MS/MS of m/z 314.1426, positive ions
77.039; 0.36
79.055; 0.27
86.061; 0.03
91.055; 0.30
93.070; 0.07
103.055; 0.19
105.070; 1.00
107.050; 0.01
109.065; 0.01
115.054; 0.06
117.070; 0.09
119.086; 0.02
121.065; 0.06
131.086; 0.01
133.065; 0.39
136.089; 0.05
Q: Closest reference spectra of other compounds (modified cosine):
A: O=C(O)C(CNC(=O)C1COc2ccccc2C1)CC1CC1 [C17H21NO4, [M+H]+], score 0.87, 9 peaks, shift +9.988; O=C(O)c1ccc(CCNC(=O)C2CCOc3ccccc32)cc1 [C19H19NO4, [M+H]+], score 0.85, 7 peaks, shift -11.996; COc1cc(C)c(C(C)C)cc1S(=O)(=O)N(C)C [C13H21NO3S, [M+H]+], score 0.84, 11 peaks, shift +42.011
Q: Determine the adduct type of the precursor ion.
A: [M+H]+
Q: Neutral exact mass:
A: 313.1348
Q: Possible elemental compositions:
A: C15H23NO4S (+1.7 ppm), C16H16FN5O (+4.6 ppm), C8H20FN7O3S (+6.7 ppm), C12H27NO4S2 (-9.0 ppm); 33 CHNOPSFCl formulas within 10 ppm
Q: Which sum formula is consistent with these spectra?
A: C15H23NO4S
Q: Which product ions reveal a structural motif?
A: 91.055 = benzyl/tropylium, 77.039 = phenyl
Q: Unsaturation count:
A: 5
Q: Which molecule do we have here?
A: 4-[2-methoxy-4-methyl-5-(propan-2-yl)benzenesulfonyl]morpholine
Q: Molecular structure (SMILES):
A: O=S(=O)(c1cc(C(C)C)c(C)cc1OC)N1CCOCC1
Q: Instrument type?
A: Bruker timsTOF Pro 2
Q: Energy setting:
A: 60 eV
Q: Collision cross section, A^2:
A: 171.2
